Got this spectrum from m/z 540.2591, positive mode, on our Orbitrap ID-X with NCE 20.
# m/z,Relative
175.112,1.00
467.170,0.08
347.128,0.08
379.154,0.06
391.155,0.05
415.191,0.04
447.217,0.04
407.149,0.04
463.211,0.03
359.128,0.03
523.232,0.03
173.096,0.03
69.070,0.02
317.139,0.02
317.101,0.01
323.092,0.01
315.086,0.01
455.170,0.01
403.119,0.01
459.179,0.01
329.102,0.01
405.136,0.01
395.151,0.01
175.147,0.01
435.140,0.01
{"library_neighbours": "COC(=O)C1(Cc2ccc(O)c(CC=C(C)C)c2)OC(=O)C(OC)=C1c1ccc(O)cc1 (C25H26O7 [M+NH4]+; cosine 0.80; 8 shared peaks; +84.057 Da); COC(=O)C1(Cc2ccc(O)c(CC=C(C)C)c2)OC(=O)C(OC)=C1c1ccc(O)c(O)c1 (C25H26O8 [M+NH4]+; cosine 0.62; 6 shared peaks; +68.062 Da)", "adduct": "[M+NH4]+", "neutral_mass": "522.2254", "formula": "C30H34O8", "precursor_ion": "C30H38NO8+", "fragments": "467.170 C26H27O8+; 347.128 C22H19O4+; 175.112 C12H15O+", "class": "Phenols / Benzenediols", "smiles": "c1c(CC2(C(=O)OC)OC(=O)C(OC)=C2c2cc(O)c(O)c(CC=C(C)C)c2)ccc(O)c1CC=C(C)C"}
